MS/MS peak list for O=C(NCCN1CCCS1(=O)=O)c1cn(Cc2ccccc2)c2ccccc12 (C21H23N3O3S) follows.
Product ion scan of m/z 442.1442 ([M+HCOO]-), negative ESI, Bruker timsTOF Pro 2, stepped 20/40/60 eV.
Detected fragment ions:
Peak: 64.972, Intensity: 0.05;
Peak: 91.981, Intensity: 0.05;
Peak: 120.012, Intensity: 0.40;
Peak: 396.140, Intensity: 1.00
